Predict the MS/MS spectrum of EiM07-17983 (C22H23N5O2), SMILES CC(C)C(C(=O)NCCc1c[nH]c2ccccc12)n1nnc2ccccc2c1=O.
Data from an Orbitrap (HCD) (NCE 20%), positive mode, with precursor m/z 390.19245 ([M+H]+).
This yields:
intense, > 30 %: 144.08083 [C10H10N+], 174.09151, 246.09145
moderate, 5–30 %: 72.08067 [C4H10N+], 187.08676 [C11H11N2O+], 219.11310
faint, ≤ 5 %: 234.09158, 263.11804
